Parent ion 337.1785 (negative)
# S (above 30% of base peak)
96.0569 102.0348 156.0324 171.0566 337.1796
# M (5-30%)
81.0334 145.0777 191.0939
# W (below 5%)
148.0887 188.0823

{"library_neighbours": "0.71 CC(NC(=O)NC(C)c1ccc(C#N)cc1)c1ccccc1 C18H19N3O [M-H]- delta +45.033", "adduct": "[M-H]-", "candidate_formulas": "C15H31O6P (-0.1 ppm), C18H22N6O (+0.8 ppm), C14H27FN2O6 (+1.4 ppm); 36 CHNOPSFCl formulas within 10 ppm", "formula": "C18H22N6O", "smiles": "CCc1nc2n(n1)CCCC2NC(=O)NC(C)c1cccc(C#N)c1", "instrument": "Bruker timsTOF Pro 2", "collision_energy": "stepped 20/40/60 eV", "ccs": "191.4"}
